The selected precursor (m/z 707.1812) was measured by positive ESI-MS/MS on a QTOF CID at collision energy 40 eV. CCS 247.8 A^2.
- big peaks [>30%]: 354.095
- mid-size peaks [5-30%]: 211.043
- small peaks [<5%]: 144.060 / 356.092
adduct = [2M+H]+
formula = C15H19N3O3S2
smiles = CC(C)c1nnc(NS(=O)(=O)c2cccc3c2OC(C)(C)C3)s1
